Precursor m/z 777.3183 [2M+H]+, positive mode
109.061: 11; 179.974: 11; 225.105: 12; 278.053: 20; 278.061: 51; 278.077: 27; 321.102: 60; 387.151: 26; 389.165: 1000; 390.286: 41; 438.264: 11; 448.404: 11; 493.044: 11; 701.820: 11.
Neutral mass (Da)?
388.1569
Top-ranked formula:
C19H24N4O3S
Best-matching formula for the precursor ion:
C38H49N8O6S2+
Rings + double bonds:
10
Translate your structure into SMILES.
NS(=O)(=O)c1cccc2c(C(=O)N3CCN(C4CCCC4)CC3)nccc12
Instrument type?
Bruker timsTOF Pro 2
Which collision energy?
20/40/60 eV combined
Collision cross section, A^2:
286.0
